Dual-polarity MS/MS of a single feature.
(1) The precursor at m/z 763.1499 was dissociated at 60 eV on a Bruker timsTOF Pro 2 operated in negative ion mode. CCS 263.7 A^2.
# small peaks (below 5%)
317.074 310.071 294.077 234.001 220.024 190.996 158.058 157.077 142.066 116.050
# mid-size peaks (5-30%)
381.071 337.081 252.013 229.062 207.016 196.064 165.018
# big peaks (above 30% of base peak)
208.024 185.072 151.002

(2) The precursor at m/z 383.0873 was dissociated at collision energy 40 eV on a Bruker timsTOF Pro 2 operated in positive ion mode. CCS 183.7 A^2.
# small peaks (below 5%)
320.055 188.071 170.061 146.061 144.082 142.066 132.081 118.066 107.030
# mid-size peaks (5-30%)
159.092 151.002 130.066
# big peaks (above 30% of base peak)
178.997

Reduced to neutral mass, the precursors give 382.0786 from 763.1499 as [2M-H]-; 382.0800 from 383.0873 as [M+H]+.
{"formula": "C20H15FN2O3S", "fragments": "from the [M+H]+ precursor, 178.997 C9H4FOS+; 170.061 C11H8NO+; 159.092 C10H11N2+; 151.002 C8H4FS+; 130.066 C9H8N+", "smiles": "O=C(NC(Cc1c[nH]c2ccccc12)C(=O)O)c1cc2cc(F)ccc2s1"}
